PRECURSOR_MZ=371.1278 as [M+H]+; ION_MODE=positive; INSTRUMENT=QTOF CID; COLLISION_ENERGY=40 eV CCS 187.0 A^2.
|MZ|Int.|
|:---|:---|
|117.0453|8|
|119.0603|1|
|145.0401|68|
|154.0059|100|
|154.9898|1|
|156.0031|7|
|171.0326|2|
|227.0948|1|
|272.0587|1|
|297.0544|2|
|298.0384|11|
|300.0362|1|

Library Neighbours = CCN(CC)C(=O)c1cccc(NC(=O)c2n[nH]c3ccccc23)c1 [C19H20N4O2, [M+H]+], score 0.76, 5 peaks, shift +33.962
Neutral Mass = 370.1197
Formula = C19H19ClN4O2
Smiles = c1c(C(=O)Nc2ccc(C(=O)NCC(C)C)c(Cl)c2)cnc2cc[nH]c12
